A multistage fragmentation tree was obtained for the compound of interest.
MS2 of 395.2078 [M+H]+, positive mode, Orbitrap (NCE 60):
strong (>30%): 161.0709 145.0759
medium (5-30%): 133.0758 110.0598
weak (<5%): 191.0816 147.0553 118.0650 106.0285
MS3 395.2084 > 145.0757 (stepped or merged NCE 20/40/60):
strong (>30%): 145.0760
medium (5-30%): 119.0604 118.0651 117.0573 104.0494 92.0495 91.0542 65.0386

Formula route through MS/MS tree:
C22H27N4O3+ -(C13H18N2O3)-> C9H9N2+
State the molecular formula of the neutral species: C22H26N4O3
Putative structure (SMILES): c1cnc(N2CCOCC2)c(C(=O)NC2CCCN(c3ccc(C)cc3)C2=O)c1
